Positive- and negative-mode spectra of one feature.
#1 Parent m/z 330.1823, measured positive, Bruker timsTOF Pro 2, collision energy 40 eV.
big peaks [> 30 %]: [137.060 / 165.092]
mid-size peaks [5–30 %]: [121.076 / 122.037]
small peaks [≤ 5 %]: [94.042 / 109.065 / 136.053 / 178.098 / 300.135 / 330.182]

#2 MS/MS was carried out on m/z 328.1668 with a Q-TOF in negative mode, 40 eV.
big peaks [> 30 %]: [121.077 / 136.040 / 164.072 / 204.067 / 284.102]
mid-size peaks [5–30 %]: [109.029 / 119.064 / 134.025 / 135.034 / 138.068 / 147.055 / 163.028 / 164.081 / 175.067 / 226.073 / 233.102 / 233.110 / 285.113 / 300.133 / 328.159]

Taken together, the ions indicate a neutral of 329.1750 from 330.1823 as [M+H]+; 329.1741 from 328.1668 as [M-H]-.
1. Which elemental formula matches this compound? C18H23N3O3
2. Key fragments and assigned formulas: from the [M-H]- precursor, 284.102 C15H14N3O3-, 204.067 C11H10NO3-, 164.081 C8H10N3O-, 164.072 C9H10NO2-, 121.077 C7H9N2-
3. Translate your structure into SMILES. CCOc1cc(CNC(=O)C2CCn3ccnc3C2)ccc1OC
